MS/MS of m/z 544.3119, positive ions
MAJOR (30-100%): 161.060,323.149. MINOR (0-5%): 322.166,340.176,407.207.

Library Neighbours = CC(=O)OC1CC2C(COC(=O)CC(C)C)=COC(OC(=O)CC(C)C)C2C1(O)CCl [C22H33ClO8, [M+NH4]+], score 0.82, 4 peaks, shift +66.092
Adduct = [M+NH4]+
Formula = C27H42O10
Fragments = 323.149 C17H23O6+, 161.060 C10H9O2+
Class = Organic acids and derivatives > Carboxylic acids and derivatives > Tetracarboxylic acids and derivatives
Groups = ester, alcohol
Smiles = CC(=O)OC1CC2C(COC(=O)CC(C)C)=COC(OC(=O)CC(C)C)C2C1(O)COC(=O)CC(C)C
Instrument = Orbitrap ID-X
Collision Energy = 15% (normalized)
